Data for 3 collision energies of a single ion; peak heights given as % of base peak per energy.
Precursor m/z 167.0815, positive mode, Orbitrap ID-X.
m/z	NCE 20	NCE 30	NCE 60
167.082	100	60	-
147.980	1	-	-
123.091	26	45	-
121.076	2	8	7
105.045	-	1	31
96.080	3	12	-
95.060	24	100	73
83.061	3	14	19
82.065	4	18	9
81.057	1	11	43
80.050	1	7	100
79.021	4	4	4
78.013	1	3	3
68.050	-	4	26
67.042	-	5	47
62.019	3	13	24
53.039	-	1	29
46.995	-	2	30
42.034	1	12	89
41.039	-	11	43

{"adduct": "[M+H]+", "fragments": "123.091 C7H11N2+; 105.045 C6H5N2+; 95.060 C5H7N2+; 83.061 C4H7N2+; 41.039 C3H5+", "formula": "C8H10N2O2", "smiles": "Cn1ncc(C2CC2)c1C(=O)O"}
